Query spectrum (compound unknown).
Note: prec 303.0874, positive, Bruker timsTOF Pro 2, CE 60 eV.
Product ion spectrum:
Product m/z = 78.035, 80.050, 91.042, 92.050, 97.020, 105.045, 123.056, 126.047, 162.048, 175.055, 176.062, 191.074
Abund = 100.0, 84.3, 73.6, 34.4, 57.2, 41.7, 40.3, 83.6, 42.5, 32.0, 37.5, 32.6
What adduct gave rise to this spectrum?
[M+H]+
Determine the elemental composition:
C12H10F4N4O
SMILES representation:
c1c(CNc2ncc(F)cn2)ccnc1OCC(F)(F)F
